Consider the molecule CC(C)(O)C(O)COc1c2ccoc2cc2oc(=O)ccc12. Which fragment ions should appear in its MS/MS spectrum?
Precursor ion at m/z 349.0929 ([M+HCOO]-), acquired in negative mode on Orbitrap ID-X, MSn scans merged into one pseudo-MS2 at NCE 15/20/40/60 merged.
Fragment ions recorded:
strong [30-100%]: [44.9977, 117.0346, 201.0190]
medium [5-30%]: [145.0295, 163.0400, 173.0243, 176.0114, 247.0246]
weak [0-5%]: [41.0031, 148.0166, 216.0060, 349.0919]
